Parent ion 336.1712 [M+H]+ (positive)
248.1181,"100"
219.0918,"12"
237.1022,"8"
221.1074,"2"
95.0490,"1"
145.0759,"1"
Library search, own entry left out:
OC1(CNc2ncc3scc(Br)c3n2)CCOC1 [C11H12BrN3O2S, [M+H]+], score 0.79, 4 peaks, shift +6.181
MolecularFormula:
C20H21N3O2
Structure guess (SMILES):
Cc1ccc2nc(NCC(=O)OC(C)C)nc(-c3ccccc3)c2c1
Instrument:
Orbitrap ID-X
Which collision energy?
NCE 60%
